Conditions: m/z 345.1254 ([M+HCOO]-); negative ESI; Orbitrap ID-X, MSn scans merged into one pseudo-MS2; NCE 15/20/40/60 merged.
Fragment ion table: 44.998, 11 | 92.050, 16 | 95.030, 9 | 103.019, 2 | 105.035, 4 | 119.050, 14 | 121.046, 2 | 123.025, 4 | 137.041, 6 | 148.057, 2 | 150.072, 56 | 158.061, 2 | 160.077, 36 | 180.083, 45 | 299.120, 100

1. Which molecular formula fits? C17H17FN2O2
2. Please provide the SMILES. O=C(Nc1ccccc1)N1CCOC(c2ccc(F)cc2)C1
